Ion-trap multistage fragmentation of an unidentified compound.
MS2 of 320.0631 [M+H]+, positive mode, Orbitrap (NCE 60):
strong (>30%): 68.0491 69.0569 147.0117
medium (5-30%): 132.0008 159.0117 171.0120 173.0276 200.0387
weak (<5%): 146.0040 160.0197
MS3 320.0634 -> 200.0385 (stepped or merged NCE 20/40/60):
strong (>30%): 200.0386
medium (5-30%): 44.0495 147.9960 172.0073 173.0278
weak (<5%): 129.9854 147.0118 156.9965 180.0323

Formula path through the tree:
C12H16ClFN3O2S+ -(C4H8O2S)-> C8H8ClFN3+
FORMULA: C12H15ClFN3O2S
SMILES: O=S(=O)(C1CC1)N1CCN(c2ncc(Cl)cc2F)CC1
